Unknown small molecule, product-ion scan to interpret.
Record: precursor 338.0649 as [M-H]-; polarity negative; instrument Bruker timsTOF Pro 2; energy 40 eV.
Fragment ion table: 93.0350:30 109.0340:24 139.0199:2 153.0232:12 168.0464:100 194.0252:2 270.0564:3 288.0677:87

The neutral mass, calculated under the [M-H]- assumption, is 338.0649 + 1.0073 = 339.0722 Da.
Accurate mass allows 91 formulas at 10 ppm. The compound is C16H12F3NO4 (+1.0 ppm, 10 rings plus double bonds).
Explained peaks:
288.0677 C15H11FNO4-, loss of CF2
168.0464 C8H7FNO2-, loss of C8H4F2O2
153.0232 C7H4FNO2-, loss of C9H7F2O2
93.0350 C6H5O-, loss of C10H6F3NO3
The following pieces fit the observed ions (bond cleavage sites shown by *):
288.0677 *Oc1ccccc1C(=O)Nc1ccc(F)c(C(=O)OC)c1
168.0464 *Nc1ccc(F)c(C(=O)OC)c1
153.0232 *Nc1ccc(F)c(C(=O)O*)c1
93.0350 *Oc1ccccc1*
Result: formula C16H12F3NO4, SMILES COC(=O)c1cc(NC(=O)c2ccccc2OC(F)F)ccc1F
Be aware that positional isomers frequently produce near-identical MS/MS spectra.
